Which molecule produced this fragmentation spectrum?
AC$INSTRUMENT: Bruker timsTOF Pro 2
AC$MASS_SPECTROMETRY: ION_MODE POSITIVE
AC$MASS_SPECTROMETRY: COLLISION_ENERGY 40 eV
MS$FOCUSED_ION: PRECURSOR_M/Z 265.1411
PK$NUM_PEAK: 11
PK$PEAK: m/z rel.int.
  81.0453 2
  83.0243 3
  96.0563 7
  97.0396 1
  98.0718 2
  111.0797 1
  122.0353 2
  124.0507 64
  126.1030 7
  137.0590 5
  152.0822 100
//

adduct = [M+H]+
formula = C11H16N6O2
smiles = CCc1cc(NC(=O)NCc2nc(C)no2)n(C)n1
